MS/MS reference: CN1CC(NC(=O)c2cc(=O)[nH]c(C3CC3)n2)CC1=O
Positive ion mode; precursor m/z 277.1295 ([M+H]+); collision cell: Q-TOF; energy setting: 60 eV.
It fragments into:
(98.060, 999)
(70.065, 256)
(68.049, 151)
(68.013, 25)
(135.053, 24)
Collision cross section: 172.2
